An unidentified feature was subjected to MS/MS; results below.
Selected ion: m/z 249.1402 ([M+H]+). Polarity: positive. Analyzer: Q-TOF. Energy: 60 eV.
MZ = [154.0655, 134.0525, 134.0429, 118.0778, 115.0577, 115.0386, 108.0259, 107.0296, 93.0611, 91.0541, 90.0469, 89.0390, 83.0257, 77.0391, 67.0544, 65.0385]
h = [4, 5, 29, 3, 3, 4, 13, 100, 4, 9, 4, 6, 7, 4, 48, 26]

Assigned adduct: [M+H]+. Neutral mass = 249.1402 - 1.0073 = 248.1329 Da.
Of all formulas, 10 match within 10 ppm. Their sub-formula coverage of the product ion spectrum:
C14H17FN2O +1.7 ppm, 94%
C11H18F2N2O2 -2.9 ppm, 44%
C7H14F2N8 +8.0 ppm, 47%
C9H20N4O2S +9.0 ppm, 89%
Fragment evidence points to C14H17FN2O; deviation +1.7 ppm, 7 rings plus double bonds.
Sub-formulas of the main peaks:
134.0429 C8H5FN+, loss of C6H13NO
107.0296 C7H4F+, loss of C7H14N2O
91.0541 C7H7+, loss of C7H11FN2O; benzyl/tropylium
67.0544 C5H7+, loss of C9H11FN2O
65.0385 C5H5+, loss of C9H13FN2O
Annotation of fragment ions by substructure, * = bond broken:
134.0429 *Cc1ccc(F)c(C#N)c1
107.0296 *Cc1ccc(F)c(*)c1
67.0544 *CC(*)C1CC1
65.0385 *CC(*)C1CC1
Note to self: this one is COCC(NCc1ccc(F)c(C#N)c1)C1CC1, C14H17FN2O.
